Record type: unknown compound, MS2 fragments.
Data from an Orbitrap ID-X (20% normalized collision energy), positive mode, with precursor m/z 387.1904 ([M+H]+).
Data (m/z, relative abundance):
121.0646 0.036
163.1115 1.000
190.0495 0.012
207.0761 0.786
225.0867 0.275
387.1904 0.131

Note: [M+H]+ assumed; M = 387.1904 - 1.0073 = 386.1831 Da.
Neutral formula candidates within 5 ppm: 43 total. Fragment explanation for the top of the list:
C15H27N6O4P 0.0 ppm, 100%
C14H23FN8O4 +1.3 ppm, 100%
C12H25F3N8OS +1.8 ppm, 100%
C21H26N2O5 -2.7 ppm, 100%
Tie-break: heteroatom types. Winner C21H26N2O5 (-2.7 ppm, RDBE 10); runner-up C15H27N6O4P needs more element kinds.
Consistent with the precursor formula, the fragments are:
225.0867 C10H13N2O4+, loss of C11H14O
207.0761 C10H11N2O3+, loss of C11H16O2
163.1115 C11H15O+, loss of C10H12N2O4
121.0646 C8H9O+, loss of C13H18N2O4; methoxybenzyl
Rough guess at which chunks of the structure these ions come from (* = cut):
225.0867 *NCC(O)c1cc(O)cc2c1OCC(=O)N2
163.1115 *C(C)(C)Cc1ccc(OC)cc1
121.0646 *Cc1ccc(OC)cc1
The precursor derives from Olodaterol (C21H26N2O5), SMILES COc1ccc(CC(C)(C)NCC(O)c2cc(O)cc3c2OCC(=O)N3)cc1.
Compound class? Benzoxazinones
